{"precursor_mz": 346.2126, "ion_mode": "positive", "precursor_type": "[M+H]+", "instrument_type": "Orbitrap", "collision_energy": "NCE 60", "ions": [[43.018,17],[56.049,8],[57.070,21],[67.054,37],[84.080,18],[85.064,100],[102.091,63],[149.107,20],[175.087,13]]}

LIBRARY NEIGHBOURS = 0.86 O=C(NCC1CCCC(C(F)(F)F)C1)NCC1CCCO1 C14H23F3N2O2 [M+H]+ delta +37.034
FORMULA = C19H27N3O3
FRAGMENTS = 149.107 C9H13N2+; 102.091 C5H12NO+; 85.064 C5H9O+; 67.054 C5H7+; 57.070 C4H9+
SMILES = C(=O)(NCC1CCCO1)Nc1ccc2c(c1)N(C(=O)C(C)C)CCC2
